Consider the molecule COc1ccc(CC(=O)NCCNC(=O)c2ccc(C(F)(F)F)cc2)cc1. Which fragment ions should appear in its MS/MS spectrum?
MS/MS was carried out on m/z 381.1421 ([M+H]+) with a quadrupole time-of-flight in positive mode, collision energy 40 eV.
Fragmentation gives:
# m/z (Th)	RA [%]
216.064	100
215.079	3
192.102	7
191.118	7
173.022	27
121.065	78
77.038	3
